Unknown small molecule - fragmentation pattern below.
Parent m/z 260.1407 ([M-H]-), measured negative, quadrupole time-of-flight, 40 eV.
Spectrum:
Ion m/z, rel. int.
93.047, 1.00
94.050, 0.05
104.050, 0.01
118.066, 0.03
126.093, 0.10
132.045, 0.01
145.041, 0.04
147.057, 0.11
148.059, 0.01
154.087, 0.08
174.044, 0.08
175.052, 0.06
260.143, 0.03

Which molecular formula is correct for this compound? C14H19N3O2. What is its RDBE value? 7. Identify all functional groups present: amide, lactam, pyridine. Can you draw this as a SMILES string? n1ccc(NC(=O)C2CC(=O)N(CC(C)C)C2)cc1.
